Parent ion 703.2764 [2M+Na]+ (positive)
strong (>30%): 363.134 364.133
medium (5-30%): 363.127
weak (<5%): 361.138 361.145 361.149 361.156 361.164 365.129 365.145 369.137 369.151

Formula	C19H20N2O4
Rdbe	11
Instrument	Bruker timsTOF Pro 2
Collision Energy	20 eV
Ccs	262.2
